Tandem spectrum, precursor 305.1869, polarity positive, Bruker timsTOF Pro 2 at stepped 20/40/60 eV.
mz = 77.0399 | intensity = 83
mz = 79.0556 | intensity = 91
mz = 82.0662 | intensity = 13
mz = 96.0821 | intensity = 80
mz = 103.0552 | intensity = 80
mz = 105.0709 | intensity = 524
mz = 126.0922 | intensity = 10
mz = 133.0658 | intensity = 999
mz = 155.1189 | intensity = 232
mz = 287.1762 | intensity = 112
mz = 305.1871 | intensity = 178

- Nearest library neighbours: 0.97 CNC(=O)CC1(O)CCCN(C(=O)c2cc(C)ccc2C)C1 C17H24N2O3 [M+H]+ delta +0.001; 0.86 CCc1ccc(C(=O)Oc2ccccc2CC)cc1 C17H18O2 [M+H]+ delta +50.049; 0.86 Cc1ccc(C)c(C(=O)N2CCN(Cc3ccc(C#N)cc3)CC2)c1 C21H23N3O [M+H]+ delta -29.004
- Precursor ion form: [M+H]+
- Possible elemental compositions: C14H25FN2O4 (-0.7 ppm), C17H24N2O3 (+3.1 ppm), C15H26F2N2S (+3.8 ppm), C12H24F4N2O2 (+7.3 ppm); 16 CHNOPSFCl formulas within 10 ppm
- What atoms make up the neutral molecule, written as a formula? C17H24N2O3
- Which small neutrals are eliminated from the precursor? H2O (water) to 287.1762
- Anyone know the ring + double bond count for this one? 7
- Candidate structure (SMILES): CNC(=O)CC1(O)CCCN(C(=O)c2cccc(C)c2C)C1
